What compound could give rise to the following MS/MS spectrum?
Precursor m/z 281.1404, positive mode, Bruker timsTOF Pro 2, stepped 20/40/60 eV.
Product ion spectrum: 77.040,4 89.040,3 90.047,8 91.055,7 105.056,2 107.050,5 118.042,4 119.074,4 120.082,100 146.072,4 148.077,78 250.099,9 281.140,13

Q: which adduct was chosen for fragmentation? [M+H]+. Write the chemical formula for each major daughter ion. 250.099 C15H12N3O+, 148.077 C9H10NO+, 146.072 C8H8N3+, 120.082 C8H10N+, 118.042 C6H4N3+, 107.050 C7H7O+, 91.055 C7H7+, 90.047 C7H6+. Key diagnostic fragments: 91.055 = benzyl/tropylium, 77.040 = phenyl. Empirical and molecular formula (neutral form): C16H16N4O. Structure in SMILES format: CNC(=O)c1ccc(CN(C)c2ccc(C#N)cn2)cc1.
